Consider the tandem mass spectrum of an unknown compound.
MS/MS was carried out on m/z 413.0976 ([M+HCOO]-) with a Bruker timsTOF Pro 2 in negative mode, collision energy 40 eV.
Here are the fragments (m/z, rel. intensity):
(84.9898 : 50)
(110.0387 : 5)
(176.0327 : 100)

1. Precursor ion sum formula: C18H16F3N2O6-
2. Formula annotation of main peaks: 176.0327 C7H5F3NO-; 84.9898 CF3O-
3. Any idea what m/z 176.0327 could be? C7H5F3NO-
4. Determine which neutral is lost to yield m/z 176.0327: C11H11NO5
5. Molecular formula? C17H15F3N2O4
6. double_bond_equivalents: 10
7. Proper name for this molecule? 3-[2-(1,3-dioxaindan-5-yl)ethyl]-1-[4-(trifluoromethoxy)phenyl]urea
8. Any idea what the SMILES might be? O=C(NCCc1ccc2c(c1)OCO2)Nc1ccc(OC(F)(F)F)cc1
